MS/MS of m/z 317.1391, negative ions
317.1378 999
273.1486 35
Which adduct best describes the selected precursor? [M-H]-
Monoisotopic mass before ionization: 318.1467
Suggest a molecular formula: C18H22O5
Annotated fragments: 273.1486 C17H21O3-
Neutral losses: CO2 (carbon dioxide) to 273.1486
Class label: Macrolides and analogues / Zearalenones
Predicted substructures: lactone, ketone, phenol, benzene ring
Structure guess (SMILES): C1=Cc2cc(O)cc(O)c2C(=O)OC(C)CCCC(=O)CCC1
Record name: Zearalenone
Family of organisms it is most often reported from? Nectriaceae
Instrument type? Orbitrap ID-X
Energy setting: NCE 20%
